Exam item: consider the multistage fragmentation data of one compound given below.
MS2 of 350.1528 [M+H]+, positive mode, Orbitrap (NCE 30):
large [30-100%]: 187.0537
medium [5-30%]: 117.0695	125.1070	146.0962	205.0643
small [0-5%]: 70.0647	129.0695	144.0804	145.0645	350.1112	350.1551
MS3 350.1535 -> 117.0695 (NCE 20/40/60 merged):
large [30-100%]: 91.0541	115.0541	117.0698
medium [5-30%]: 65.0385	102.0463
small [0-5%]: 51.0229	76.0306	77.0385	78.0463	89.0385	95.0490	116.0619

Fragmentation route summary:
C17H24N3O3S+ -(C8H15N3O3S)-> C9H9+
formula	C17H23N3O3S
smiles	CCn1nc(C)c(S(=O)(=O)NCC2Cc3ccccc3CO2)c1C
